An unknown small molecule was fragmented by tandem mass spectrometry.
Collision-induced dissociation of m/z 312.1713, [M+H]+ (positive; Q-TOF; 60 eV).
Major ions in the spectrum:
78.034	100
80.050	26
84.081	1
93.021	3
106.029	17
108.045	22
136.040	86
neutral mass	311.1634
fragments	136.040 C7H6NO2+; 108.045 C6H6NO+; 106.029 C6H4NO+; 80.050 C5H6N+; 78.034 C5H4N+
formula	C18H21N3O2
rdbe	10
smiles	COc1ncccc1C(=O)N1CCCC(Nc2ccccc2)C1
